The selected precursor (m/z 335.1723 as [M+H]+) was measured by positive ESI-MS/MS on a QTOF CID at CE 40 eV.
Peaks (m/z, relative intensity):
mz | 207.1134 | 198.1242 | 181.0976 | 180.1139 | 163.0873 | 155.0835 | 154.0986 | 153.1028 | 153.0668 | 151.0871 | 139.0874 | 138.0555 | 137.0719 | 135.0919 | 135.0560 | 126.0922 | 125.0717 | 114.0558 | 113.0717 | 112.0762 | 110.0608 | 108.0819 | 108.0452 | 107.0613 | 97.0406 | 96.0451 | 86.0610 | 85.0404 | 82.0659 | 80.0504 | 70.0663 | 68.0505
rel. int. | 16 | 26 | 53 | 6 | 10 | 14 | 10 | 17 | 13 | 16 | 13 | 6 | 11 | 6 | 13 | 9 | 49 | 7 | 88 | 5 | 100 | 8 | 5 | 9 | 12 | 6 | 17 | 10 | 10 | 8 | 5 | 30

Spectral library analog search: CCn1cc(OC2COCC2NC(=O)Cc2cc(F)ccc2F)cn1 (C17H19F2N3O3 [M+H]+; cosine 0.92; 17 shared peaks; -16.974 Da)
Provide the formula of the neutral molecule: C16H22N4O4
Label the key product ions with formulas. 181.0976 C9H13N2O2+; 113.0717 C5H9N2O+; 110.0608 C6H8NO+
Inferred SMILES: CCn1cc(OC2COCC2NC(=O)Cc2c(C)noc2C)cn1
